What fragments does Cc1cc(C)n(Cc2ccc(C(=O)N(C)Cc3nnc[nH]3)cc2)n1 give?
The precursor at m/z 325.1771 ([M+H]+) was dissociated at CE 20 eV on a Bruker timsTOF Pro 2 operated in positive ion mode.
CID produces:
111.067, 41 | 172.088, 25 | 185.108, 61 | 201.114, 75 | 213.103, 999 | 229.109, 638 | 244.145, 20 | 325.178, 410
CCS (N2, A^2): 173.9
